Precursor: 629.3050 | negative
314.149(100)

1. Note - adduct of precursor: [2M-H]-
2. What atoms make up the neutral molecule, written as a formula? C15H20F3N3O
3. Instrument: Bruker timsTOF Pro 2
4. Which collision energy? 40 eV
5. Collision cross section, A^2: 240.9
